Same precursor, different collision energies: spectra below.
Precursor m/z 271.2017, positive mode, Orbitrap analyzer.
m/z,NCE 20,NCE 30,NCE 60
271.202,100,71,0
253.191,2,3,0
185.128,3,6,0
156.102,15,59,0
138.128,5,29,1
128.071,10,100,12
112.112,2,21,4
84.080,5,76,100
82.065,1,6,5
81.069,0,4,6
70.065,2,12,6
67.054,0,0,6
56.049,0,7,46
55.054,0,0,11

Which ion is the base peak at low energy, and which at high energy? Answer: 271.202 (C14H27N2O3+) and 84.080 (C5H10N+), respectively.
- Ion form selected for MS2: [M+H]+
- Which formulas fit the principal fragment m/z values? 156.102 C8H14NO2+; 138.128 C9H16N+; 128.071 C6H10NO2+; 112.112 C7H14N+; 84.080 C5H10N+; 70.065 C4H8N+; 56.049 C3H6N+; 55.054 C4H7+
- Molecular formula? C14H26N2O3
- Write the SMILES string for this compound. CCOC(=O)N1CCC(NCC2CCCC2O)CC1
